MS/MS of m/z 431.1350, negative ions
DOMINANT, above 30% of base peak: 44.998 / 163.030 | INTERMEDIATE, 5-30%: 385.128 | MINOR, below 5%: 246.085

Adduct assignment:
[M+HCOO]-
Which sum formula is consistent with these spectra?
C17H18F4N4O2
Molecular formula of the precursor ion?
C18H19F4N4O4-
Substructure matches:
amide; tertiary amine; benzene ring; piperidine; trifluoromethyl; aryl fluoride
What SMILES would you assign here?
O=C(NCC(F)(F)F)C1CCN(Cc2noc(-c3ccc(F)cc3)n2)CC1
Name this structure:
1-{[5-(4-fluorophenyl)-1,2,4-oxadiazol-3-yl]methyl}-N-(2,2,2-trifluoroethyl)piperidine-4-carboxamide
MS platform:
Orbitrap ID-X
Energy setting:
NCE 20%
